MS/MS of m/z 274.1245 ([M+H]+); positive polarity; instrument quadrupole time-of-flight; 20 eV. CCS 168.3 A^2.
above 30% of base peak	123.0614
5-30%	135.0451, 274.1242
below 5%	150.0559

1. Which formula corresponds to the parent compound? C16H16FNO2
2. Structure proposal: Cc1ccc(F)c(CNCc2ccc(C(=O)O)cc2)c1
